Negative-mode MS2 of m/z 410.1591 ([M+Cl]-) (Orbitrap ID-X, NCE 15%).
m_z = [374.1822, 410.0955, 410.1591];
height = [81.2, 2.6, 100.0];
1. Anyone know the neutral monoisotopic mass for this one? 375.1907
2. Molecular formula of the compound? C18H25N5O4
3. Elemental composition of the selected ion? C18H25ClN5O4-
4. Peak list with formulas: 374.1822 C18H24N5O4-
5. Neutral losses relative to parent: ClH (hydrogen chloride) to 374.1822
6. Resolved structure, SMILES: COc1cc(C(=O)NCc2nnnn2C2CCCCC2)cc(OC)c1OC
